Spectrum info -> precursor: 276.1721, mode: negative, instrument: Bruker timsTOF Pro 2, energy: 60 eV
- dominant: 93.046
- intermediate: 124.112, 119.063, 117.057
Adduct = [M-H]-
Formula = C15H23N3O2
Precursor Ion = C15H22N3O2-
Smiles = COCCN(C(=O)Nc1cccnc1)C1CCCC1C
Name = 3-(2-methoxyethyl)-3-(2-methylcyclopentyl)-1-(pyridin-3-yl)urea
